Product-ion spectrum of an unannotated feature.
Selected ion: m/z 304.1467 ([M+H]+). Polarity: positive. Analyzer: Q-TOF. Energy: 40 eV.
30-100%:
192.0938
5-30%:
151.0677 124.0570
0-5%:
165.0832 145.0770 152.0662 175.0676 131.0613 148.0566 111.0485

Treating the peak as [M+H]+ leaves a neutral of 304.1467 - 1.0073 = 303.1394 Da.
Accurate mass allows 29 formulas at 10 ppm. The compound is C16H18FN3O2 (+3.7 ppm, 9 rings plus double bonds).
Top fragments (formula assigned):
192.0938 C10H11FN3+, loss of C6H8O2
175.0676 C10H8FN2+, loss of C6H11NO2
Substructures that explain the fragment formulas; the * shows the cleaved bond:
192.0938 *Nc1cc(C)nn1-c1ccccc1F
175.0676 *c1cc(C)nn1-c1ccccc1F
The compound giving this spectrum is N-[1-(2-fluorophenyl)-3-methyl-1H-pyrazol-5-yl]oxane-4-carboxamide, C16H18FN3O2, SMILES Cc1cc(NC(=O)C2CCOCC2)n(-c2ccccc2F)n1.
